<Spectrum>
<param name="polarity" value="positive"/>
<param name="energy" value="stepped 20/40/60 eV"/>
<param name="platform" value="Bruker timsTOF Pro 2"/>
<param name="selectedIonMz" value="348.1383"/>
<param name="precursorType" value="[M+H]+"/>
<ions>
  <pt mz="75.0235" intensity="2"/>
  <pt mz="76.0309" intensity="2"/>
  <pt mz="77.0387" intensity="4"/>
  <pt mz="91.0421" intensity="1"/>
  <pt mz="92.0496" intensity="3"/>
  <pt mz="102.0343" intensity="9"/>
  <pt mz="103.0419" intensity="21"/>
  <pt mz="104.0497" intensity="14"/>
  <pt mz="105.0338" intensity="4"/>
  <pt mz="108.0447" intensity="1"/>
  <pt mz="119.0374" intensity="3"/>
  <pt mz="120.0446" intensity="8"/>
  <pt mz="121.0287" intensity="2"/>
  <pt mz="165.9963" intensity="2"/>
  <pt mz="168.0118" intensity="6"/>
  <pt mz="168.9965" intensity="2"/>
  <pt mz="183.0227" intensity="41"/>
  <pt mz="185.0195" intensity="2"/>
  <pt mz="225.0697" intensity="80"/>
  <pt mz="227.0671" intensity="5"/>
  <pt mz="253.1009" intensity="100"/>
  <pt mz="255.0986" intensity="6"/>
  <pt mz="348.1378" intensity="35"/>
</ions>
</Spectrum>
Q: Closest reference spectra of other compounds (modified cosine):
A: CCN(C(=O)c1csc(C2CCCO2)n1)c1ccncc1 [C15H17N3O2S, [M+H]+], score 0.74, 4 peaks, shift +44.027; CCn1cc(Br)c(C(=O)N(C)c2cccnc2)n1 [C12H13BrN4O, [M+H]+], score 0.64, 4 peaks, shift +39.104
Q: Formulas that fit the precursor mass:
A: C10H27ClN5O2PS (-0.4 ppm), C17H21N3O3S (+1.9 ppm), C14H28ClF2NS2 (-2.7 ppm); 71 CHNOPSFCl formulas within 10 ppm
Q: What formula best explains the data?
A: C17H21N3O3S
Q: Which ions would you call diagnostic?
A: 105.0338 = benzoyl; 77.0387 = phenyl
Q: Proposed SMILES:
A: CCN(C(=O)c1cccc(S(=O)(=O)NC(C)C)c1)c1ccncc1
Q: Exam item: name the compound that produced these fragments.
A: N-ethyl-3-[(propan-2-yl)sulfamoyl]-N-(pyridin-4-yl)benzamide
